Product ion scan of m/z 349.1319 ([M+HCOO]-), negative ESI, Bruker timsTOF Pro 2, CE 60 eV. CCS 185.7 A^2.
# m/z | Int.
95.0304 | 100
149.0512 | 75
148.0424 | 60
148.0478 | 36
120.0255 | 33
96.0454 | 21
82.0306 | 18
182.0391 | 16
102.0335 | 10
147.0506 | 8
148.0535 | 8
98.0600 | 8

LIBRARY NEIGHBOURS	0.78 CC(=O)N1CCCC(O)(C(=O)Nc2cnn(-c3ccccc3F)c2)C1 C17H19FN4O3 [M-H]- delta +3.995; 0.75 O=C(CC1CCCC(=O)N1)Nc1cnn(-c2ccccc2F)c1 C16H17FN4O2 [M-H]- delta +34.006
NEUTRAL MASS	304.1336
FORMULA	C15H17FN4O2
FRAGMENTS	98.0600 C5H8NO-, 96.0454 C5H6NO-, 95.0304 C6H4F-
GROUPS	alcohol; urea; benzene ring; pyrazole; aryl fluoride
SMILES	O=C(NCC1CC(O)C1)Nc1cnn(-c2ccccc2F)c1
